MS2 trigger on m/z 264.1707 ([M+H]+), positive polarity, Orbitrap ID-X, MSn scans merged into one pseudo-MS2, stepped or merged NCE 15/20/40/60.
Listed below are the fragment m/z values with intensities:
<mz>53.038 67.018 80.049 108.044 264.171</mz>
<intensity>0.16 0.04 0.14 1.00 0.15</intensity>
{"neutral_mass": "263.1634", "formula": "C14H21N3O2", "smiles": "CC(=O)N1CCC(CNC(=O)c2ccn(C)c2)CC1"}
